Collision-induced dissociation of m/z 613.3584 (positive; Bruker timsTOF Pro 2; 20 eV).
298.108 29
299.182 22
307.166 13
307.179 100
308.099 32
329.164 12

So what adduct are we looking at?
[2M+H]+
Computed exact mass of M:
306.1744
What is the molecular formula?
C17H23FN2O2
